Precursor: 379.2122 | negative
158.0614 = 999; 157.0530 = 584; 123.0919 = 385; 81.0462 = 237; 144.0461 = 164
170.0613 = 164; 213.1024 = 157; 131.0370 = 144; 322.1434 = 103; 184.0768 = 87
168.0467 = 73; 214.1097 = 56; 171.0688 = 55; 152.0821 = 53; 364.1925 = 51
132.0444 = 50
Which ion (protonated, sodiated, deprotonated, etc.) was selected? [M-H]-
What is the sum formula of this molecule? C22H28N4O2
Proposed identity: 5-methoxy-3-{1-[5-methyl-1-(propan-2-yl)-1H-pyrazole-4-carbonyl]piperidin-4-yl}-1H-indole
Canonical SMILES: COc1ccc2[nH]cc(C3CCN(C(=O)c4cnn(C(C)C)c4C)CC3)c2c1
MS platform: Bruker timsTOF Pro 2
CE: 60 eV
Collision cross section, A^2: 207.0
